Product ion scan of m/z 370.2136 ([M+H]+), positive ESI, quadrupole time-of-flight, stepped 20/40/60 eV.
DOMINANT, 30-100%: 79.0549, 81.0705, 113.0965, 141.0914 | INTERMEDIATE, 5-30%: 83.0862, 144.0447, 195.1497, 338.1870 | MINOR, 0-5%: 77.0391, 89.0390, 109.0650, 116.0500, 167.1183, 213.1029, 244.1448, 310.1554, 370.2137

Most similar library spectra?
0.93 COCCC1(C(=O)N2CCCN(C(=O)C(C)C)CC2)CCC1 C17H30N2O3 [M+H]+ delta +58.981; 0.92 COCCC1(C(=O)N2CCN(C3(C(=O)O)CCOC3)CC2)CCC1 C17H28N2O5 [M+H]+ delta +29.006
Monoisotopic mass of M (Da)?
369.2052
Formulas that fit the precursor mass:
C16H30F3N3OS (+0.4 ppm), C20H32ClNO3 (-2.0 ppm), C21H27N3O3 (+2.9 ppm), C14H32FN5OS2 (+8.4 ppm); 44 CHNOPSFCl formulas within 10 ppm
Which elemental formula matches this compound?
C21H27N3O3
Neutral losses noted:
CH4O (methanol) to 338.1870
Structure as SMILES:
COCCC1(C(=O)N2CCN(C(=O)c3cc4ccccc4[nH]3)CC2)CCC1
